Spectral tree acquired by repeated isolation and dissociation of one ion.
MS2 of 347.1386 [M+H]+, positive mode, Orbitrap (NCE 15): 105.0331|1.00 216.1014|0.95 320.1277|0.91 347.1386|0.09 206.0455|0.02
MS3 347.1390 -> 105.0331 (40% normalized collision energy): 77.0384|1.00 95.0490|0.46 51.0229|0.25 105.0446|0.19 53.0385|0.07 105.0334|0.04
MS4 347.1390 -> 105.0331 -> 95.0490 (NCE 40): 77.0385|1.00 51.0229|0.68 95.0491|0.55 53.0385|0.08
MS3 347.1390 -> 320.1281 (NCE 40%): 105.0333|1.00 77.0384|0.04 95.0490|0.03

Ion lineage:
C21H19N2O3+ -(C14H14N2O2)-> C7H5O+
C21H19N2O3+ -(CHN)-> C20H18NO3+
{"formula": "C21H18N2O3", "smiles": "CCOC(=O)CC1(C#N)c2ccccc2C=CN1C(=O)c1ccccc1"}
